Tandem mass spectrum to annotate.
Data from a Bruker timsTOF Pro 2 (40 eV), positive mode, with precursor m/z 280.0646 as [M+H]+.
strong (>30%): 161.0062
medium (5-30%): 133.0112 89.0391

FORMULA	C13H13NO4S
SMILES	CC(O)(CNC(=O)c1csc2ccccc12)C(=O)O
